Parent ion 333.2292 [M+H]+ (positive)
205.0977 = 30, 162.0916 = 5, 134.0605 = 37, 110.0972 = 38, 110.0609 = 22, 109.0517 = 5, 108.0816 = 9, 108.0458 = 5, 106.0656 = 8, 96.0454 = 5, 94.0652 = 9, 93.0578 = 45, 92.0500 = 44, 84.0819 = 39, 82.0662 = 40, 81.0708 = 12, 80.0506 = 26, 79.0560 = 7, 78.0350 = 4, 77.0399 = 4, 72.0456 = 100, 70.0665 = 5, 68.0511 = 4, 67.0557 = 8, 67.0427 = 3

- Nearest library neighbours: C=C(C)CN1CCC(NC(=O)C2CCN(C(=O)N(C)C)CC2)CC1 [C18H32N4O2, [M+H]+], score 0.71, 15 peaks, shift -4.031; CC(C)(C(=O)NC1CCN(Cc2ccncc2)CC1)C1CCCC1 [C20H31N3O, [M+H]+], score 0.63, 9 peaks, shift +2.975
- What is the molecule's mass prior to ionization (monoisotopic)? 332.2212
- What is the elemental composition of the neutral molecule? C18H28N4O2
- Identify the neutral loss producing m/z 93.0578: C12H22N3O2
- Which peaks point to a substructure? 84.0819 = tetrahydropyridinium (piperidine type)
- Functional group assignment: secondary amine, urea, pyridine, piperidine
- Inferred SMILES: CN(C)C(=O)N1CCC(NC2CCCOC2c2ccncc2)CC1
- Which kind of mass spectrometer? Bruker timsTOF Pro 2
- Energy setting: 60 eV
- CCS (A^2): 176.4
